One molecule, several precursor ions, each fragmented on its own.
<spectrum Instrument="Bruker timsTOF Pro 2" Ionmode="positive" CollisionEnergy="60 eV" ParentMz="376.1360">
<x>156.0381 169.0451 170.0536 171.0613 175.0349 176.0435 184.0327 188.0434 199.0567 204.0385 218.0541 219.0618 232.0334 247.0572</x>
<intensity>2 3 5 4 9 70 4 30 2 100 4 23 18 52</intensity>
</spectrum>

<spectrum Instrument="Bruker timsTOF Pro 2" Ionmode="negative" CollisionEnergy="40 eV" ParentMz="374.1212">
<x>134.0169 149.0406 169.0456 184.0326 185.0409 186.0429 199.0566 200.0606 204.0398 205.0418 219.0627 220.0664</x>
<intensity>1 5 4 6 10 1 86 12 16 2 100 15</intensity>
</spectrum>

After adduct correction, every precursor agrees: 375.1287 from 376.1360 as [M+H]+; 375.1285 from 374.1212 as [M-H]-.
formula	C20H19F2NO4
fragments	from the [M-H]- precursor, 219.0627 C13H9F2O-; 204.0398 C12H6F2O-; 199.0566 C13H8FO-; 185.0409 C12H6FO-; 184.0326 C12H5FO-
name	1-{2',3-difluoro-4'-methoxy-[1,1'-biphenyl]-4-carbonyl}piperidine-3-carboxylic acid
smiles	c1(C(=O)N2CCCC(C(=O)O)C2)ccc(-c2ccc(OC)cc2F)cc1F
